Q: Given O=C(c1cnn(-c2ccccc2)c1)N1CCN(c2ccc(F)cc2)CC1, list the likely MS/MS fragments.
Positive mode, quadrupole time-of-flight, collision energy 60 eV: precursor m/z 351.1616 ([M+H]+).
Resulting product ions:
**over 30%** 116.0497 [C8H6N+],171.0560 [C10H7N2O+]
**5 to 30%** 77.0390 [C6H5+],89.0389 [C7H5+],102.0342 [C7H4N+],104.0499 [C7H6N+],115.0541 [C9H7+],128.0496 [C9H6N+],129.0457,142.0528 [C9H6N2+],143.0599 [C9H7N2+],144.0445,145.0417
**up to 5%** 119.0614,130.0294,153.0457
Collision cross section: 191.3
